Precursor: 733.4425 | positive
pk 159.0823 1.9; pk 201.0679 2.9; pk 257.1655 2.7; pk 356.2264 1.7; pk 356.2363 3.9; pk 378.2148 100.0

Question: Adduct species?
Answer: [2M+Na]+
Question: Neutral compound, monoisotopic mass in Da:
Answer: 355.2260
Question: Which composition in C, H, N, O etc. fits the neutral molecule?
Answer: C21H29N3O2
Question: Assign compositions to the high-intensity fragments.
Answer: 378.2148 C21H29N3NaO2+
Question: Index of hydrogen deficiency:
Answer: 9
Question: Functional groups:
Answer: amide, tertiary amine, benzene ring, piperazine, pyrrolidine
Question: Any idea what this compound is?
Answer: 1-(pyrrolidin-1-yl)-2-[4-(5,6,7,8-tetrahydronaphthalene-2-carbonyl)piperazin-1-yl]ethan-1-one
Question: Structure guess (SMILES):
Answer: O=C(CN1CCN(C(=O)c2ccc3c(c2)CCCC3)CC1)N1CCCC1
Question: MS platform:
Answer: Bruker timsTOF Pro 2
Question: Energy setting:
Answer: 60 eV
Question: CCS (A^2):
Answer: 277.8
